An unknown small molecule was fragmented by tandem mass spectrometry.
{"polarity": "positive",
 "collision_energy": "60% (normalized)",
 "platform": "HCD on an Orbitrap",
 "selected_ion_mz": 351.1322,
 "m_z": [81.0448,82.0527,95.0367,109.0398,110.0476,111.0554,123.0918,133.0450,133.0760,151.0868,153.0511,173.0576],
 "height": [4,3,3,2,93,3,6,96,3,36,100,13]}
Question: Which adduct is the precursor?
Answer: [M+H]+
Question: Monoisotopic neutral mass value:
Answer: 350.1242
Question: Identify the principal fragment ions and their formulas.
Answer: 173.0576 C9H8F3+, 153.0511 C9H7F2+, 151.0868 C8H11N2O+, 133.0760 C8H9N2+, 133.0450 C9H6F+, 123.0918 C7H11N2+, 110.0476 C5H6N2O+, 81.0448 C4H5N2+
Question: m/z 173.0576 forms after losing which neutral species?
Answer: C9H10N2O2
Question: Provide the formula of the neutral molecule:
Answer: C18H17F3N2O2
Question: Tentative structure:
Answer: CC1CN(C(=O)C(C)c2ccccc2C(F)(F)F)c2cccnc2O1
